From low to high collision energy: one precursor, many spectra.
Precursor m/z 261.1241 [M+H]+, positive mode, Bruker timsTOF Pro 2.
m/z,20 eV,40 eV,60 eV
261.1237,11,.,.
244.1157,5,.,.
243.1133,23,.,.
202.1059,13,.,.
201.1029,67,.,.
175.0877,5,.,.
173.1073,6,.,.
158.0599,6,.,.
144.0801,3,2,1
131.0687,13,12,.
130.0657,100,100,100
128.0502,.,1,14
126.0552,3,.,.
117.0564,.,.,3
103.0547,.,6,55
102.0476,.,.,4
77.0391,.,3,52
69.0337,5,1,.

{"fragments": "243.1133 C14H15N2O2+, 201.1029 C12H13N2O+, 130.0657 C9H8N+, 128.0502 C9H6N+, 77.0391 C6H5+", "formula": "C14H16N2O3", "smiles": "CC(CC(=O)O)NC(=O)Cn1ccc2ccccc21"}
